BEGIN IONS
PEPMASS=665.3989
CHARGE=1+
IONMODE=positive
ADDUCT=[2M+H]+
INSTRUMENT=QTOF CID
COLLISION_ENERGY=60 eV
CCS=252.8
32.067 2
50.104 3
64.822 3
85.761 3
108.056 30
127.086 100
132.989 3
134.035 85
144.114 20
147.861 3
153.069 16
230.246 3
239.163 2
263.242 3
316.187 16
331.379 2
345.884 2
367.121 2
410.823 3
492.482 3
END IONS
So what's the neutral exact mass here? 332.1961
What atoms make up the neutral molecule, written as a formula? C16H24N6O2
Main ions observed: 134.035 C6H4N3O+, 127.086 C6H11N2O+, 108.056 C5H6N3+
Annotated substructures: nitrile; urea; piperidine
What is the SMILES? CC(C)(C)n1cc(C#N)cc1NC(=O)NC1CCN(C(N)=O)CC1
